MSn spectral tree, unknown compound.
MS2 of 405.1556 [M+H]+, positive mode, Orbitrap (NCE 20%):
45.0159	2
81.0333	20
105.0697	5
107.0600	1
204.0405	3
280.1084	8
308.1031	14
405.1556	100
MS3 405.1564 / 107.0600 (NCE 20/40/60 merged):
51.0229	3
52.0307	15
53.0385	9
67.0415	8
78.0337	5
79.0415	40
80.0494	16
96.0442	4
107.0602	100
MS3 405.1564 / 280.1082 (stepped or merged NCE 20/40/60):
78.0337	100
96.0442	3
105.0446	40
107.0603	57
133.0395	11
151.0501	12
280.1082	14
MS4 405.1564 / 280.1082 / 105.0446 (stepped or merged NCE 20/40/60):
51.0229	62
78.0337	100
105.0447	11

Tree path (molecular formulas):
C22H21N4O4+, minus C6H7NO2 gives C16H14N3O2+
{"formula": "C22H20N4O4", "smiles": "O=C(Cn1c(=O)n(CCc2ccccc2)c(=O)c2ncccc21)NCc1ccco1"}
